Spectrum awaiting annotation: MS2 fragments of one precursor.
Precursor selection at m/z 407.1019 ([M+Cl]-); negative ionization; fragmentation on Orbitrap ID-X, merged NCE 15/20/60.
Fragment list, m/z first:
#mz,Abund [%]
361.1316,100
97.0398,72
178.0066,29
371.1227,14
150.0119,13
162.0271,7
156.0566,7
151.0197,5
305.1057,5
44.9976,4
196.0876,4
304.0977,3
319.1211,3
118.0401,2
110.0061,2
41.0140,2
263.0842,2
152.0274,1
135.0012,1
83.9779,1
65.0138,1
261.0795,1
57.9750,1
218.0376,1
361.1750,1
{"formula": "C15H16F4N6O", "smiles": "Cc1nc(N(C)CC2CN(c3cc(C(F)(F)F)ncn3)C2)[nH]c(=O)c1F"}
